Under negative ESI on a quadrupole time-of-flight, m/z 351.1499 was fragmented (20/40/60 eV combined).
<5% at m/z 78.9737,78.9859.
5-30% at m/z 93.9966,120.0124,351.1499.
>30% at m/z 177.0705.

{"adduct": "[M-H]-", "neutral_mass": "352.1569", "precursor_ion": "C16H23N4O3S-", "formula": "C16H24N4O3S", "groups": "sulfonamide, urea, pyridine, piperazine", "smiles": "CC1CN(C(=O)NC(c2cccnc2)C2CC2)CCN1S(C)(=O)=O", "name": "(3S)-N-[cyclopropyl(pyridin-3-yl)methyl]-4-methanesulfonyl-3-methylpiperazine-1-carboxamide"}
